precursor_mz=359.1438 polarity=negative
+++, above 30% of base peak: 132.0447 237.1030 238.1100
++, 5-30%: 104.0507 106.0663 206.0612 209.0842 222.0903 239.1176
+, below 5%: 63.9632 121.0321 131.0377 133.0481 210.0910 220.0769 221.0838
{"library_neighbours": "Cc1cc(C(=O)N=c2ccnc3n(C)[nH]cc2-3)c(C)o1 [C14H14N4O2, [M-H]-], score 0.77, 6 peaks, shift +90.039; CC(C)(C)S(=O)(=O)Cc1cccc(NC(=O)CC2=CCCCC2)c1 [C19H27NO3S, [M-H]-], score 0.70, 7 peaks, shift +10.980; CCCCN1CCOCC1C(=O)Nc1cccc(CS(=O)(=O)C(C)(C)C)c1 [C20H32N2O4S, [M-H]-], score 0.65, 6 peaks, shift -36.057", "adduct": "[M-H]-", "neutral_mass": "360.1508", "candidate_formulas": "C19H21F5O (-0.5 ppm), C19H24N2O3S (+0.9 ppm), C16H25F5OS (-9.9 ppm); 86 CHNOPSFCl formulas within 10 ppm", "formula": "C19H24N2O3S", "fragments": "239.1176 C15H15N2O-; 237.1030 C15H13N2O-; 222.0903 C15H12NO-; 209.0842 C14H11NO-; 206.0612 C14H8NO-; 132.0447 C8H6NO-; 106.0663 C7H8N-; 104.0507 C7H6N-", "smiles": "N(C(=O)c1cccc(CN)c1)c1cccc(CS(=O)(=O)C(C)(C)C)c1", "name": "3-(aminomethyl)-N-{3-[(2-methylpropane-2-sulfonyl)methyl]phenyl}benzamide", "instrument": "Bruker timsTOF Pro 2", "collision_energy": "60 eV", "ccs": "193.5"}
